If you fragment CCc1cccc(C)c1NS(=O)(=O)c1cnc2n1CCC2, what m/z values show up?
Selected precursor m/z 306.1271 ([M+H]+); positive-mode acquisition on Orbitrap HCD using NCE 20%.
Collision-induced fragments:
# Tall
135.104 [C9H13N+] / 306.127 [C15H20N3O2S+]
# Medium
189.033
# Short
134.096 [C9H12N+] / 221.035
